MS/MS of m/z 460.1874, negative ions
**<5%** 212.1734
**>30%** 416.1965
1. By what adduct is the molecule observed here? [M+HCOO]-
2. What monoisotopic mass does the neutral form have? 415.1889
3. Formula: C17H29N5O5S
4. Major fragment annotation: 416.1965 C17H30N5O5S-
5. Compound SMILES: Cn1cc(S(=O)(=O)N2CCCN(CC(=O)NC(C)(C)C)CC2)c(=O)n(C)c1=O
6. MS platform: Bruker timsTOF Pro 2
7. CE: 20 eV
8. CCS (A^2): 201.3
